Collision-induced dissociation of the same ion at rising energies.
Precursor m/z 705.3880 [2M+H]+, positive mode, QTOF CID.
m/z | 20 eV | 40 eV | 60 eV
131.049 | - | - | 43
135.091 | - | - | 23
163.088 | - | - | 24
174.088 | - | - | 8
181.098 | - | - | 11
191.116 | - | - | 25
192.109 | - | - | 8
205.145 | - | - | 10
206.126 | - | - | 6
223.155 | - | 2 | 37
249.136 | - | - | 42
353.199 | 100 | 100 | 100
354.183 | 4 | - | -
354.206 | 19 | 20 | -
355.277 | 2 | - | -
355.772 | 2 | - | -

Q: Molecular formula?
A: C20H24N4O2
Q: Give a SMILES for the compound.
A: Cn1ncc2c1CC(C(=O)N1CCNC(=O)CC1c1ccccc1)CC2
Q: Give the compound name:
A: 1-(1-methyl-4,5,6,7-tetrahydro-1H-indazole-6-carbonyl)-7-phenyl-1,4-diazepan-5-one
